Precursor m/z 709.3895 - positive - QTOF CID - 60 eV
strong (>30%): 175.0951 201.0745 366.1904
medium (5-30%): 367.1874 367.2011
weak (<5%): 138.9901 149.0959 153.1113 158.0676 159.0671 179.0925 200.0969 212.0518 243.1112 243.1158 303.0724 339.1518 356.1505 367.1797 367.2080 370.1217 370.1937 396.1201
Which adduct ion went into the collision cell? [2M+Na]+
What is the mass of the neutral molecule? 343.2008
Q: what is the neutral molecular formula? C18H25N5O2
Which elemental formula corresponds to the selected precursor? C36H50N10NaO4+
Resolved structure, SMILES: COc1ccc(C)cc1C(C)NC(=O)NCCc1nnc2n1CCC2
